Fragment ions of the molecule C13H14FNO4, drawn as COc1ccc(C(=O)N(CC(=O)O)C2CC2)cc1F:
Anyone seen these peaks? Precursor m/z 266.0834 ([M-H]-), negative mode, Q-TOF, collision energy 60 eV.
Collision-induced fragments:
110.0177 100 C6H3FO-
149.0284 19 C8H4FNO-
89.0038 15 C6HO-
137.0410 14 C8H6FO-
90.0109 12 C6H2O-
136.0205 8 C7H3FNO-
165.0364 5 C9H6FO2-
124.0321 4
178.0306 4 C9H5FNO2-
164.0146 3
139.0191 3
75.0243 3 C6H3-
CCS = 163.3
